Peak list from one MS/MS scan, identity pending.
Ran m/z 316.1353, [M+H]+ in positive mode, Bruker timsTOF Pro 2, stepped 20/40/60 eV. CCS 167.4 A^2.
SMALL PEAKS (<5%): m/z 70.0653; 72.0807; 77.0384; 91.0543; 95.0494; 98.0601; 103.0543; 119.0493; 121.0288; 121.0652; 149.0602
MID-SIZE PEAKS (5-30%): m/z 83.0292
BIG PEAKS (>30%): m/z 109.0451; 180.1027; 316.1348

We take [M+H]+, so the intact neutral weighs 316.1353 - 1.0073 = 315.1280 Da.
Elemental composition C18H18FNO3 (+3.0 ppm, RDBE 10), picked from 42 formulas within 10 ppm.
Annotated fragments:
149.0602 C9H9O2+, loss of C9H10FNO
121.0288 C7H5O2+, loss of C11H14FNO
109.0451 C7H6F+, loss of C11H13NO3; fluorobenzyl
77.0384 C6H5+, loss of C12H14FNO3; phenyl
70.0653 C4H8N+, loss of C14H11FO3
The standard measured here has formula C18H18FNO3 and structure CN(CC1COc2ccccc2O1)C(=O)Cc1cccc(F)c1.
